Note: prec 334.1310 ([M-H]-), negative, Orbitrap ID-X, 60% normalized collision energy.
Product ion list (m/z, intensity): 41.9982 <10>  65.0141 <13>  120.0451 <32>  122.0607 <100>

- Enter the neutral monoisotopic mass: 335.1382
- Formulas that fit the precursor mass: C18H17N5O2 (+0.2 ppm), C18H25NOS2 (+1.6 ppm), C11H23F2NO8 (-2.7 ppm), C15H23F2NO3S (+4.8 ppm); 24 CHNOPSFCl formulas within 5 ppm
- Deduce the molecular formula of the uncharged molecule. C18H17N5O2
- Informative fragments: 41.9982 = cyanate
- How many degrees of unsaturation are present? 13
- Contained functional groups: amide; phenol; aniline nitrogen; benzene ring; pyrimidine
- Can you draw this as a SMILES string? Cc1ccc(O)cc1Nc1ccnc(Nc2cccc(C(N)=O)c2)n1
- Name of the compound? Lck inhibitor 2
